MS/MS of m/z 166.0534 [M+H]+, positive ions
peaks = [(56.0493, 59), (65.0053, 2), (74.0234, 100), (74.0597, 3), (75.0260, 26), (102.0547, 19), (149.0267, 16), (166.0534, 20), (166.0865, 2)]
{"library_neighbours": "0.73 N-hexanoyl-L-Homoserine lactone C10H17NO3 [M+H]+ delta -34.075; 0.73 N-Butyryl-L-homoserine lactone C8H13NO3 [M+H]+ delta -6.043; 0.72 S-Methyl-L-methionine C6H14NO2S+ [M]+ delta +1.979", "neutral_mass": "165.0460", "formula": "C5H11NO3S", "fragments": "149.0267 C5H9O3S+, 102.0547 C4H8NO2+, 75.0260 C3H7S+, 74.0234 C2H4NO2+, 56.0493 C3H6N+", "neutral_losses": "H3N (ammonia) to 149.0267", "rdbe": "1", "class": "Carboxylic acids and derivatives / Amino acids, peptides, and analogues", "np_class": "Amino acids and Peptides > Small peptides", "groups": "carboxylic acid; primary amine", "smiles": "C[S+]([O-])CCC(N)C(=O)O", "main_genus": "Bombyx", "instrument": "Orbitrap ID-X", "collision_energy": "NCE 15/20/60 merged"}
